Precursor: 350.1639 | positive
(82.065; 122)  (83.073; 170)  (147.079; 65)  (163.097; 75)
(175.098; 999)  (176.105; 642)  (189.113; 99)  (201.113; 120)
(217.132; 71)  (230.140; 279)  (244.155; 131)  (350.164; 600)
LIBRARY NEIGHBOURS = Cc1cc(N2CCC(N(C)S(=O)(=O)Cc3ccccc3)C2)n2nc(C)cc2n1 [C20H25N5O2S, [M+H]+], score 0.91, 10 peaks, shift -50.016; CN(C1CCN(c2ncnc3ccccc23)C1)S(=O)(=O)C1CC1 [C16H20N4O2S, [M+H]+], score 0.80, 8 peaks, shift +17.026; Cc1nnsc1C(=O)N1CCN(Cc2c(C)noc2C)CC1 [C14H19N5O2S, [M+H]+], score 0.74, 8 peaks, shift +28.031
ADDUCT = [M+H]+
CANDIDATE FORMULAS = C11H24ClN9S (+0.7 ppm), C16H23N5O2S (-1.8 ppm), C16H20F5N3 (-3.2 ppm); 25 CHNOPSFCl formulas within 5 ppm
FORMULA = C16H23N5O2S
GROUPS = sulfonamide; pyrrolidine; pyrazole; pyrimidine
SMILES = Cc1cc(N2CCC(N(C)S(=O)(=O)C3CC3)C2)n2nc(C)cc2n1
INSTRUMENT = Orbitrap ID-X
COLLISION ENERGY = NCE 45
